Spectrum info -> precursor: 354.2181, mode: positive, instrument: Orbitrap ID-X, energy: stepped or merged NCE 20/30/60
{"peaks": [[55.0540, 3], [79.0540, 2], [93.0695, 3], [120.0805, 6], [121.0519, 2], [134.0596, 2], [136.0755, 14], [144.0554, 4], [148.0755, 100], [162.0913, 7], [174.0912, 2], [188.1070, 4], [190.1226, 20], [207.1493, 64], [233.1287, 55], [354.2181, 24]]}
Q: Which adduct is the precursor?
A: [M+H]+
Q: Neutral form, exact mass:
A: 353.2103
Q: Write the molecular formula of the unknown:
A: C21H27N3O2
Q: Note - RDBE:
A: 10
Q: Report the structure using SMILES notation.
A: COc1ccccc1N1CCC(CNC(=O)c2cc3c([nH]2)CCCC3)C1
